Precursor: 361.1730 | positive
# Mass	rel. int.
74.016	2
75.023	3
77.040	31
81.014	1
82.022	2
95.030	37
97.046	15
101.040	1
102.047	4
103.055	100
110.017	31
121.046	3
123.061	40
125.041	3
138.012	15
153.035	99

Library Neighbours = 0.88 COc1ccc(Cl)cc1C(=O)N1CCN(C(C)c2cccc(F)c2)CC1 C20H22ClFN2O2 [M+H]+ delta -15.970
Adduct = [M+H]+
Formula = C20H22F2N2O2
Smiles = COc1ccc(F)cc1C(=O)N1CCN(C(C)c2cccc(F)c2)CC1
Instrument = Bruker timsTOF Pro 2
Collision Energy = 60 eV
Ccs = 184.4
